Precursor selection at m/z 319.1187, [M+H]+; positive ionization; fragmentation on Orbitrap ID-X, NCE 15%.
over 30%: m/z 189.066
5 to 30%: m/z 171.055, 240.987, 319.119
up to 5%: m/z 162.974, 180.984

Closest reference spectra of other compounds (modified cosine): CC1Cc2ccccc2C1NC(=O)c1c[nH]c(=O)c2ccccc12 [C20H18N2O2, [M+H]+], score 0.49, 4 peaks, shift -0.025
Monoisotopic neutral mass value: 318.1117
Possible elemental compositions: C18H14N4O2 (-0.8 ppm), C10H24ClN2O5P (+0.9 ppm), C15H23FO2S2 (-2.9 ppm), C12H20Cl2N6 (-3.9 ppm); 33 CHNOPSFCl formulas within 5 ppm
Molecular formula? C18H14N4O2
Annotation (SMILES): COc1ccccc1-c1noc(-c2cc(-c3ccccc3)n[nH]2)n1
